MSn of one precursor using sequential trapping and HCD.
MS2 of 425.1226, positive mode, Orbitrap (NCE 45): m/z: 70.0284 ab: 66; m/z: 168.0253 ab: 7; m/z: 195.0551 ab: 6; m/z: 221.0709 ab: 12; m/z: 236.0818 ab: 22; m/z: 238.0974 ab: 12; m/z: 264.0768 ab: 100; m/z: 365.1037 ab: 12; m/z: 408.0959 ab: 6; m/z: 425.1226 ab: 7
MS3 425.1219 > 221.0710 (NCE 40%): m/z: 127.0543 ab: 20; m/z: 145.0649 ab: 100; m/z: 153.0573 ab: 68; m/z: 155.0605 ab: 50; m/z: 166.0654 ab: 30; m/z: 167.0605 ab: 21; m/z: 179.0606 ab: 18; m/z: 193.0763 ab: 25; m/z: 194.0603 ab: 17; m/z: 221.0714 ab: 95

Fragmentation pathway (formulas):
C22H16F3N4O2+ -(C8H7F3N2O)-> C14H9N2O+
- Precursor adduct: [M+H]+
- MolecularFormula: C22H15F3N4O2
- Report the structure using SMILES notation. N(C(=O)c1cccc2cc(Oc3ccnc(N)n3)ccc12)c1cccc(C(F)(F)F)c1
